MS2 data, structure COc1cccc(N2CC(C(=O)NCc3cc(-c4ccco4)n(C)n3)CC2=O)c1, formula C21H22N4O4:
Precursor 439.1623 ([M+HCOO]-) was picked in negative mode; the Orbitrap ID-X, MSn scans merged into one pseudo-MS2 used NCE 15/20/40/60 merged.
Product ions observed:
41.998 0.03 CNO-, 44.998 1.00, 55.019 0.04 C3H3O-, 141.046 0.07 C9H5N2-, 160.052 0.05 C8H6N3O-, 230.093 0.04 C12H12N3O2-, 258.088 0.22 C13H12N3O3-
